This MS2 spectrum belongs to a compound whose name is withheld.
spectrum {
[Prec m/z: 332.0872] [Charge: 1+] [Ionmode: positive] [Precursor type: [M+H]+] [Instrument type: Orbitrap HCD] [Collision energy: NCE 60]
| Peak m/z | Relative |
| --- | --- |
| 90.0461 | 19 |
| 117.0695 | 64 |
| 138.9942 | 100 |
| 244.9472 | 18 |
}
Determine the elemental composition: C18H18ClNOS
Can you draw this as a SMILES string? O=C(c1ccccc1Cl)N1CCSC(c2ccccc2)CC1
